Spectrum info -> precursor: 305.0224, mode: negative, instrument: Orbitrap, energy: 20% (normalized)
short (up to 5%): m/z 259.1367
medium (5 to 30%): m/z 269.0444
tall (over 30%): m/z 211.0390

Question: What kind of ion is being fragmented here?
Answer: [M+Cl]-
Question: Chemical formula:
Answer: C15H10O5
Question: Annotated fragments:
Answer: 269.0444 C15H9O5-
Question: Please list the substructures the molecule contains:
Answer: carboxylic acid; benzene ring
Question: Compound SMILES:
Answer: O=C(O)COc1ccc2c(=O)c3ccccc3oc2c1
